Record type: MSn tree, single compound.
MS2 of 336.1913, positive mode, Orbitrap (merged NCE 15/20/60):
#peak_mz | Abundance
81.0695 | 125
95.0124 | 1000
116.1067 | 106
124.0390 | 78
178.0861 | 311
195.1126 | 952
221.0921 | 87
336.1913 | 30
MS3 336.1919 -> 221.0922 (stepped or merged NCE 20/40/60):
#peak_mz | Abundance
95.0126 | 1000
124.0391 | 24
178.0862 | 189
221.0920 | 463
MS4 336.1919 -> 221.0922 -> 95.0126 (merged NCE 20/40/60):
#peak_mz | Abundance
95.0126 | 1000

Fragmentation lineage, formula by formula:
C17H26N3O4+ -(C6H13NO)-> C11H13N2O3+ -(C6H10N2O)-> C5H3O2+
adduct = [M+H]+
formula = C17H25N3O4
name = 1-[1-(furan-2-carbonyl)piperidin-4-yl]-3-[(1r,4r)-4-hydroxycyclohexyl]urea
smiles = O=C(NC1CCC(O)CC1)NC1CCN(C(=O)c2ccco2)CC1
